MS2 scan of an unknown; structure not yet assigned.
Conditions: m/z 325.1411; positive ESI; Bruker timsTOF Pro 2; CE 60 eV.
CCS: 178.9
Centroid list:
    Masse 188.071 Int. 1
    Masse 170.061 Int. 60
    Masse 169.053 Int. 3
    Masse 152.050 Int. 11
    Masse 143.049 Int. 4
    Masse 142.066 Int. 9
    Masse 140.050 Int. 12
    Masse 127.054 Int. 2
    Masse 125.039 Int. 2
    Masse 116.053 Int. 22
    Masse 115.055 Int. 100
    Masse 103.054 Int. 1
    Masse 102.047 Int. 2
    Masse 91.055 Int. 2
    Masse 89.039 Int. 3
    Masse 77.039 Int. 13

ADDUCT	[M+H]+
FORMULA	C16H16N6O2
NAME	N-[1-(1-methyl-1H-1,2,3,4-tetrazol-5-yl)ethyl]-4-phenoxypyridine-2-carboxamide
SMILES	CC(NC(=O)c1cc(Oc2ccccc2)ccn1)c1nnnn1C
